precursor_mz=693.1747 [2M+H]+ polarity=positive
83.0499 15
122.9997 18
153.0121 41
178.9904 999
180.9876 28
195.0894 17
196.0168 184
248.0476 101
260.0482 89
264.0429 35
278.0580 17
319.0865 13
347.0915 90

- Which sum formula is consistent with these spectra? C16H15ClN4O3
- Report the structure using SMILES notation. O=C(c1cc2cc(Cl)ccc2o1)N1CCC(O)(Cn2ccnn2)C1
- Proper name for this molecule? 1-(5-chloro-1-benzofuran-2-carbonyl)-3-[(1H-1,2,3-triazol-1-yl)methyl]pyrrolidin-3-ol
- MS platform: Bruker timsTOF Pro 2
- CE: 60 eV
- CCS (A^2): 238.7
